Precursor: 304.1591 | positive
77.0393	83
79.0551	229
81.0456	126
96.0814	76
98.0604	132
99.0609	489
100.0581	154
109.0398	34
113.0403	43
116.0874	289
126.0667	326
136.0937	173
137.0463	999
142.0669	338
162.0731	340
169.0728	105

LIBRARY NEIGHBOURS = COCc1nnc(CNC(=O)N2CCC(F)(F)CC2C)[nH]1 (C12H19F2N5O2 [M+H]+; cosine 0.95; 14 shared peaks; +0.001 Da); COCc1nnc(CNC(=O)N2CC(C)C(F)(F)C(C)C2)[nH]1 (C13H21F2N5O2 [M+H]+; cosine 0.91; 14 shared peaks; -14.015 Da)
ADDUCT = [M+H]+
NEUTRAL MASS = 303.1507
FORMULA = C12H19F2N5O2
PRECURSOR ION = C12H20F2N5O2+
FRAGMENTS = 162.0731 C7H10F2NO+; 137.0463 C5H5N4O+; 99.0609 C6H8F+
SMILES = COCc1nnc(CNC(=O)N2CCC(F)(F)C(C)C2)[nH]1
INSTRUMENT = Bruker timsTOF Pro 2
COLLISION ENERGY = 40 eV
CCS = 172.0
